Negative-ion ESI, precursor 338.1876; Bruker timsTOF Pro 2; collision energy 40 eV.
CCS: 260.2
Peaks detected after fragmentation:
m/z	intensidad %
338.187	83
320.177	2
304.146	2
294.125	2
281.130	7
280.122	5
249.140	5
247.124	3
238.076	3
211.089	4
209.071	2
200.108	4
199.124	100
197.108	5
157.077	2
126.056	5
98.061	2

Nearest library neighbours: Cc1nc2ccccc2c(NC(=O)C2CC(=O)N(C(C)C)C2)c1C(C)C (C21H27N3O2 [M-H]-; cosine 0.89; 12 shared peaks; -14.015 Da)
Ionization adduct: [M-H]-
Neutral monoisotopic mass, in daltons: 339.1947
Neutral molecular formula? C20H25N3O2
Looking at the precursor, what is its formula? C20H24N3O2-
Give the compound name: 1-ethyl-N-[2-methyl-3-(propan-2-yl)quinolin-4-yl]-5-oxopyrrolidine-3-carboxamide
Resolved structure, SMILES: CCN1CC(C(=O)Nc2c(C(C)C)c(C)nc3ccccc23)CC1=O
